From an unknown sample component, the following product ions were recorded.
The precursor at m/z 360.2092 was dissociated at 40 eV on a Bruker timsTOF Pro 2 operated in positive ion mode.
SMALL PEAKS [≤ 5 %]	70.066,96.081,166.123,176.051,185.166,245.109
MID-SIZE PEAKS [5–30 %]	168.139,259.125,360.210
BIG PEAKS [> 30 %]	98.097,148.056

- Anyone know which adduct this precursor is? [M+H]+
- Monoisotopic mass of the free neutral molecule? 359.2009
- State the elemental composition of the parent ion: C20H27FN3O2+
- Propose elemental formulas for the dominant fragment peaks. 259.125 C15H16FN2O+, 245.109 C14H14FN2O+, 168.139 C10H18NO+, 148.056 C9H7FN+, 98.097 C6H12N+
- What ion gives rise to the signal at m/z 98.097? C6H12N+
- What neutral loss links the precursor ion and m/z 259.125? C5H11NO
- What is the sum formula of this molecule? C20H26FN3O2
- DBE: 9
- Please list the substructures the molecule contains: amide, tertiary amine, benzene ring, indole, piperidine, aryl fluoride
- SMILES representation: O=C(Cc1c[nH]c2ccc(F)cc12)NC1CCN(CC2CCOC2)CC1
